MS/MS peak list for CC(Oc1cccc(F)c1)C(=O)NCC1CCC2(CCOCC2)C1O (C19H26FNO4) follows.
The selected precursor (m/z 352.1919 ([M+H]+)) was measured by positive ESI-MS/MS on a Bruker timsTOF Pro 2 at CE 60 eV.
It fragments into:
strong (>30%): 77.039 [C6H5+] 79.054 [C6H7+] 91.054 [C7H7+] 95.029 [C6H4F+] 105.070 [C8H9+] 107.086 [C8H11+] 109.045 [C7H6F+] 139.056 [C8H8FO+]
medium (5-30%): 75.023 [C6H3+] 81.070 [C6H9+] 93.070 [C7H9+] 103.054 [C8H7+] 111.061 [C7H8F+] 117.070 119.050 [C8H7O+] 133.102
Collision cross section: 186.2
